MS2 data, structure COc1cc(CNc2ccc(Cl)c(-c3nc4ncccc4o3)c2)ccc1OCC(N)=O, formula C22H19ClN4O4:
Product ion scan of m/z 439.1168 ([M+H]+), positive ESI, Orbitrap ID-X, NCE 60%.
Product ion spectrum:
122.0356 3
137.0593 90
218.0240 12
223.0738 3
232.0396 49
245.0349 39
246.0425 6
258.0426 21
259.0505 100
394.0957 4
